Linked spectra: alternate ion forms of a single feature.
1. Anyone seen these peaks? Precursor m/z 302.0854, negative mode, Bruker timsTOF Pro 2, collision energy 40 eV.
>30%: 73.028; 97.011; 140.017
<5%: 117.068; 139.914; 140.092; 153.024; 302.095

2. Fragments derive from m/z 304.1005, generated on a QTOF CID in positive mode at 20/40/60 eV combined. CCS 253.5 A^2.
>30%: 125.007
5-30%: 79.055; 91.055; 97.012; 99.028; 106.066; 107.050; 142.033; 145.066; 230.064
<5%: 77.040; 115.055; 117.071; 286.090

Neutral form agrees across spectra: 303.0927 from 302.0854 as [M-H]-, 303.0932 from 304.1005 as [M+H]+.
FORMULA: C16H17NO3S
FRAGMENTS: from the [M-H]- precursor, 153.024 C7H7NOS-, 140.017 C6H6NOS-, 97.011 C5H5S-, 73.028 C3H5O2-
SMILES: Cc1cscc1C(=O)NC(c1ccccc1)C(C)C(=O)O
